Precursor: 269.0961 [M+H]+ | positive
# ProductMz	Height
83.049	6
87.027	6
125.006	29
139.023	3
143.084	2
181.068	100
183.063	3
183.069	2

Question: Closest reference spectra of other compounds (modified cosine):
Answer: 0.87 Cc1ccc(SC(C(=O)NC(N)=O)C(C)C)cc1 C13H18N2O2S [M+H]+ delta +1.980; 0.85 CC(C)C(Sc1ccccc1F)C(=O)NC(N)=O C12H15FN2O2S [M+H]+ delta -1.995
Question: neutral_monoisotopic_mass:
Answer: 268.0882
Question: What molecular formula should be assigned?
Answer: C12H16N2O3S
Question: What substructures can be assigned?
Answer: amide, imide, phenol, urea, thioether, benzene ring
Question: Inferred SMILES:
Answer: CC(C)C(Sc1ccc(O)cc1)C(=O)NC(N)=O
Question: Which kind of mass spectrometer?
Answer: Bruker timsTOF Pro 2
Question: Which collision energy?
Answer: 20 eV
Question: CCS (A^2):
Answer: 160.7
